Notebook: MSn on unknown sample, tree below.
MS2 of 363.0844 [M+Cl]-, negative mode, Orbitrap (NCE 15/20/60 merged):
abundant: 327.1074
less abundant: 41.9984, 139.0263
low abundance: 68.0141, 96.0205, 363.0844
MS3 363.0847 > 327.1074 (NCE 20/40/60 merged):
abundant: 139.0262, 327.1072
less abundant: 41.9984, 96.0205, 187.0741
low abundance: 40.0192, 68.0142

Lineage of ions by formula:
C14H15ClF3N4O2- -(ClH)-> C14H14F3N4O2-
Which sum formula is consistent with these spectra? C14H15F3N4O2. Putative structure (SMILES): CC(C)(C(=O)NCc1n[nH]c(=O)[nH]1)c1cccc(C(F)(F)F)c1. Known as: 2-methyl-N-[(5-oxo-4,5-dihydro-1H-1,2,4-triazol-3-yl)methyl]-2-[3-(trifluoromethyl)phenyl]propanamide.
